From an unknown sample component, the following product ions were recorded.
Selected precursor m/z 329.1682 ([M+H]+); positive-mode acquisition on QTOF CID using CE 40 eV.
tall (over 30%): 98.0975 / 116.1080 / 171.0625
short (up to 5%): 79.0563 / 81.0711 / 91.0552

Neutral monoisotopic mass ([M+H]+): 329.1682 - 1.0073 = 328.1609 Da
formula_candidates=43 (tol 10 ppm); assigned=C16H22F2N2O3; error=+3.3 ppm; rdbe=6
Fragment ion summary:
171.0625 C9H9F2O+, loss of C7H14N2O2
116.1080 C6H14NO+, loss of C10H9F2NO2
98.0975 C6H12N+, loss of C10H11F2NO3
Final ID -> CC1CN(C(=O)NCc2cccc(OCC(F)F)c2)CC(C)O1 | C16H22F2N2O3
